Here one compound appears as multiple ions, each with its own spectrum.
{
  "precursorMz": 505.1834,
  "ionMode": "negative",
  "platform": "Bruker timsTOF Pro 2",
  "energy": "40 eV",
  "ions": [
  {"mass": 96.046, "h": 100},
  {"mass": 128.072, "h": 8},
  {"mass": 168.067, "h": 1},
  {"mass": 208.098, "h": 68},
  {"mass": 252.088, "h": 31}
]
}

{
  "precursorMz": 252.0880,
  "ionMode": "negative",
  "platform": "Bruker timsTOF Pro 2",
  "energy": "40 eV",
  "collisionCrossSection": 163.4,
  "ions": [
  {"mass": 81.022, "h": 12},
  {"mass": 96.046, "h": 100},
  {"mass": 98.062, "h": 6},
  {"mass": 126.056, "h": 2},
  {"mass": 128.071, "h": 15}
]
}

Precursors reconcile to 253.0953 from 505.1834 as [2M-H]-, 253.0953 from 252.0880 as [M-H]-.
Formula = C12H15NO5
Fragments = from the [2M-H]- precursor, 252.088 C12H14NO5-, 208.098 C11H14NO3-, 128.072 C6H10NO2-, 96.046 C5H6NO-
Smiles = O=C(CC1CCOC1)NCc1ccc(C(=O)O)o1
